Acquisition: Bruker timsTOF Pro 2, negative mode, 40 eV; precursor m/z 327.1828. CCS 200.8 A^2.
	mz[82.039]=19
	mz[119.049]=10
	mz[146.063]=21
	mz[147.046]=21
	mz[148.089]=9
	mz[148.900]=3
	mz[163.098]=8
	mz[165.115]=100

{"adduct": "[M-H]-", "neutral_mass": "328.1899", "candidate_formulas": "C18H24N4O2 (+0.5 ppm), C14H29FO7 (+1.1 ppm), C15H28ClF3N2 (+2.3 ppm); 30 CHNOPSFCl formulas within 10 ppm", "formula": "C18H24N4O2", "smiles": "COc1ccccc1CCC(=O)N1CCCCC1c1n[nH]c(C)n1"}
